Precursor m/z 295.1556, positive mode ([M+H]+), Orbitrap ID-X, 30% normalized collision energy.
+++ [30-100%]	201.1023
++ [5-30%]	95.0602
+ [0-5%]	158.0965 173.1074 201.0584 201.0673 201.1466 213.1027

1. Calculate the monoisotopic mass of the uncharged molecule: 294.1481
2. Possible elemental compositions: C9H20ClFN8 (-0.1 ppm), C17H18N4O (+0.9 ppm), C14H27FOS2 (-1.4 ppm), C14H19FN4O2 (-3.0 ppm), C15H23N2O2P (-4.7 ppm); 9 CHNOPSFCl formulas within 5 ppm
3. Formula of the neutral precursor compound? C17H18N4O
4. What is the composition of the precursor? C17H19N4O+
5. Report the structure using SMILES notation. Cc1[nH]cnc1CN1CCc2c(c3ccccc3n2C)C1=O
6. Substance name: alosetron
